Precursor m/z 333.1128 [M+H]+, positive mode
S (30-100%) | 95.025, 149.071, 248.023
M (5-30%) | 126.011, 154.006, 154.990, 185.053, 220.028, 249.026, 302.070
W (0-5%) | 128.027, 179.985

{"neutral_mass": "332.1040", "candidate_formulas": "C16H19F3O2S (-0.8 ppm), C16H17ClN4O2 (+4.6 ppm), C12H21N4O3PS (-5.0 ppm), C9H14ClFN10O (+9.2 ppm); 79 CHNOPSFCl formulas within 10 ppm", "formula": "C16H17ClN4O2", "fragments": "302.070 C15H13ClN3O2+, 248.023 C11H7ClN3O2+, 220.028 C10H7ClN3O+, 154.006 C7H5ClNO+, 149.071 C8H9N2O+, 128.027 C6H7ClN+, 126.011 C6H5ClN+, 95.025 C4H3N2O+", "smiles": "CNC(=O)c1cc(NC(=O)c2cnn(CC3CC3)c2)ccc1Cl", "instrument": "Bruker timsTOF Pro 2", "collision_energy": "40 eV"}
